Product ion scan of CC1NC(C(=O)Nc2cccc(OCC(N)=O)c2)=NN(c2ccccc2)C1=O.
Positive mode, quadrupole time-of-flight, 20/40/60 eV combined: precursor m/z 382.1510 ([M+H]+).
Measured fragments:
69.045:8[C3H5N2+] 77.039:3[C6H5+] 92.050:29[C6H6N+] 118.053:4[C7H6N2+] 119.061:13[C7H7N2+] 120.082:5[C8H10N+] 132.045:5[C8H6NO+] 136.041:18[C7H6NO2+] 146.060:5[C9H8NO+] 148.040:7[C8H6NO2+] 160.088:32[C9H10N3+] 188.082:3[C10H10N3O+] 193.062:7[C9H9N2O3+] 216.078:7[C11H10N3O2+] 234.088:12[C11H12N3O3+] 325.130:24[C17H17N4O3+] 337.131:10[C18H17N4O3+] 364.141:6[C19H18N5O3+] 365.128:9[C19H17N4O4+] 382.152:100[C19H20N5O4+]
Collision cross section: 185.2
